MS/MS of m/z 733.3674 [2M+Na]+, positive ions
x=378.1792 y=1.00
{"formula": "C20H25N3O3", "instrument": "Bruker timsTOF Pro 2", "collision_energy": "40 eV", "ccs": "274.2"}
